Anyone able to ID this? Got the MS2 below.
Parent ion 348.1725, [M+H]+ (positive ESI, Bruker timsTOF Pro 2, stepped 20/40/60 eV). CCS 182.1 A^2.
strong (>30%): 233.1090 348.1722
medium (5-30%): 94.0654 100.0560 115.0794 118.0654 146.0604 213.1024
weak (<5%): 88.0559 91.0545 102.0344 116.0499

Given [M+H]+, one obtains M = 348.1725 - 1.0073 = 347.1652 Da.
Got 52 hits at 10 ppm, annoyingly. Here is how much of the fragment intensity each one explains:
C18H22FN3O3 +2.0 ppm, 100%
C12H23FN7O2P +5.0 ppm, 100%
C11H19F2N9O2 +6.5 ppm, 100%
The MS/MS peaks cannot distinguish C18H22FN3O3 from C11H19F2N9O2. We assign C18H22FN3O3 (+2.0 ppm error, RDBE 9).
How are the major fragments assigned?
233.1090 C13H14FN2O+, loss of C5H9NO2
213.1024 C13H13N2O+, loss of C5H10FNO2
146.0604 C9H8NO+, loss of C9H15FN2O2
118.0654 C8H8N+, loss of C10H15FN2O3
116.0499 C8H6N+, loss of C10H17FN2O3
115.0794 C6H10FN+, loss of C12H13N2O3
100.0560 C5H7FN+, loss of C13H16N2O3
94.0654 C6H8N+, loss of C12H15FN2O3
91.0545 C7H7+, loss of C11H16FN3O3
Pieces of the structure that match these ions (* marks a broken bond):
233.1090 *C1CC(F)CN1CCOc1cccc(C#N)c1
213.1024 *C1CC(*)N(CCOc2cccc(C#N)c2)C1
146.0604 *CCOc1cccc(C#N)c1
115.0794 *CCN1CC(F)CC1*
Output: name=3-{2-[(2S,4R)-4-fluoro-2-(morpholine-4-carbonyl)pyrrolidin-1-yl]ethoxy}benzonitrile; formula=C18H22FN3O3; smiles=N#Cc1cccc(OCCN2CC(F)CC2C(=O)N2CCOCC2)c1
